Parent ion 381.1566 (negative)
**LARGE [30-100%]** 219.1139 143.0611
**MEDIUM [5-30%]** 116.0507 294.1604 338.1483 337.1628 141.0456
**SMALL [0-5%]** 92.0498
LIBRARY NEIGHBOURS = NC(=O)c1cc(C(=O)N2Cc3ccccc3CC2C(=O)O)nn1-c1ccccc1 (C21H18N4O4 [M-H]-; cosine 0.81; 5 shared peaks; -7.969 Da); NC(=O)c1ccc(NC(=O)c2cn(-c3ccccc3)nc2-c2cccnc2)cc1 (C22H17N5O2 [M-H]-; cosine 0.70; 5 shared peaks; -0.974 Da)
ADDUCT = [M-H]-
CANDIDATE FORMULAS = C20H22N4O4 (-0.6 ppm), C12H26N6O6S (+1.1 ppm), C14H24F2N4O6 (-6.6 ppm), C17H32Cl2N2OS (+6.9 ppm); 92 CHNOPSFCl formulas within 10 ppm
FORMULA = C20H22N4O4
FRAGMENTS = 338.1483 C19H20N3O3-, 294.1604 C18H20N3O-, 143.0611 C9H7N2-
NAME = 1-(5-carbamoyl-1-phenyl-1H-pyrazole-3-carbonyl)-octahydro-1H-indole-2-carboxylic acid
SMILES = NC(=O)c1cc(C(=O)N2C(C(=O)O)CC3CCCCC32)nn1-c1ccccc1
INSTRUMENT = Bruker timsTOF Pro 2
COLLISION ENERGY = 40 eV
CCS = 192.7
